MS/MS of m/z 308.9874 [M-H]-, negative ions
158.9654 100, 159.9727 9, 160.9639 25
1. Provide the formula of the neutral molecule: C10H12Cl2N2O3S
2. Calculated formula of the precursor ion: C10H11Cl2N2O3S-
3. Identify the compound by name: N-(3,5-dichlorophenyl)morpholine-4-sulfonamide
4. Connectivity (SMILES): O=S(=O)(Nc1cc(Cl)cc(Cl)c1)N1CCOCC1
5. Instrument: Bruker timsTOF Pro 2
6. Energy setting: 60 eV
7. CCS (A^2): 162.4
